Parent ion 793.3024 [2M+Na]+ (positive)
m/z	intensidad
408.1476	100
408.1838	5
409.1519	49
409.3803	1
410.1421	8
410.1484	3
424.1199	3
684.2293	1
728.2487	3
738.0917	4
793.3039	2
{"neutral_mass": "385.1572", "formula": "C19H23N5O2S", "precursor_ion": "C38H46N10NaO4S2+", "instrument": "Bruker timsTOF Pro 2", "collision_energy": "20 eV"}
